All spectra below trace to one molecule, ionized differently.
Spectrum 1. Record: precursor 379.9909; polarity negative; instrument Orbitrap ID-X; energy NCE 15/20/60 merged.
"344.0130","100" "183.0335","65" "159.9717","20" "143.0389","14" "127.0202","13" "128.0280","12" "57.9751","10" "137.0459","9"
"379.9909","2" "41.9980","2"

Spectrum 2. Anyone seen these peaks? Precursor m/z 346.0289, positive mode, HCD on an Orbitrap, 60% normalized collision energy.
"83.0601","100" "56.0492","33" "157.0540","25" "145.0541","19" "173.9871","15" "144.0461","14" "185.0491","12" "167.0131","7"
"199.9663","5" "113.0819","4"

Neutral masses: 345.0215 from 379.9909 as [M+Cl]-, 345.0216 from 346.0289 as [M+H]+.
What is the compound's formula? C12H13Cl2N5OS. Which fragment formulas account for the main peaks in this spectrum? from the [M+Cl]- precursor, 344.0130 C12H12Cl2N5OS-; 57.9751 CNS-. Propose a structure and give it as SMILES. CCc1nnc(SCC(=O)Nc2cc(Cl)cc(Cl)c2)n1N.
